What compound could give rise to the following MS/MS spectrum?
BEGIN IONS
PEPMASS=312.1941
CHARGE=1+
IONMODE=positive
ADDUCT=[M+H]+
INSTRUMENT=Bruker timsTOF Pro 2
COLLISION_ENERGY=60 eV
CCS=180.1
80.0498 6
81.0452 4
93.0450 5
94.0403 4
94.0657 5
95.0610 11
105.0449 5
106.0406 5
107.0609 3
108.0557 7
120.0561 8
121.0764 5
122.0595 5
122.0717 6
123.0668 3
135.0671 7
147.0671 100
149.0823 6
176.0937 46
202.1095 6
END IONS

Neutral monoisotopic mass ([M+H]+): 312.1941 - 1.0073 = 311.1868 Da
Got 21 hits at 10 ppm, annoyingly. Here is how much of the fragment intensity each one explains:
C13H22FN7O -0.5 ppm, 98%
C16H21N7 +3.1 ppm, 100%
C13H25N7S -7.7 ppm, 98%
Scoring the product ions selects C16H21N7 (mass error +3.1 ppm, RDBE 10).
Top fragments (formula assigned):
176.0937 C8H10N5+, loss of C8H12N2
149.0823 C7H9N4+, loss of C9H13N3
147.0671 C7H7N4+, loss of C9H15N3
135.0671 C6H7N4+, loss of C10H15N3
95.0610 C5H7N2+, loss of C11H15N5
Fragment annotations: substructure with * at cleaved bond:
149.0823 *c1nc(C)nc2c1cnn2C
147.0671 *c1nc(C)nc2c1cnn2C
95.0610 *C(*)c1cnn(C)c1
Annotation: Cc1nc(N2CCC(c3cnn(C)c3)CC2)c2cnn(C)c2n1, C16H21N7
